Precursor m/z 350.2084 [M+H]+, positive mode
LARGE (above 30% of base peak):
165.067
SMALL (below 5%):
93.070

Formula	C18H27N3O4
Precursor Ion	C18H28N3O4+
Smiles	CCOC1CC(NC(=O)c2nn3c(c2C)OCCC3)C12CCOCC2
Name	N-[(1R,3R)-3-ethoxy-7-oxaspiro[3.5]nonan-1-yl]-3-methyl-5H,6H,7H-pyrazolo[3,2-b][1,3]oxazine-2-carboxamide
Instrument	Bruker timsTOF Pro 2
Collision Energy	40 eV
Ccs	185.8
